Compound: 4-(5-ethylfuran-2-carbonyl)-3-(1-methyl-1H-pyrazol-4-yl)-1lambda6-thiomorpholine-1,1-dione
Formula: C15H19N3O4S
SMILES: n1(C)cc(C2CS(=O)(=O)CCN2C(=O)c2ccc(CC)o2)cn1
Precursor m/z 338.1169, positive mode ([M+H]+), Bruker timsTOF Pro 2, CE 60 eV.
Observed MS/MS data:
+++ (30-100%): 123.045 [C7H7O2+]. ++ (5-30%): 67.055 [C5H7+]; 107.061 [C6H7N2+]; 108.022; 108.069 [C6H8N2+]. + (0-5%): 65.039 [C5H5+]; 80.026; 80.050 [C5H6N+]; 91.055; 109.077 [C6H9N2+].
CCS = 182.6
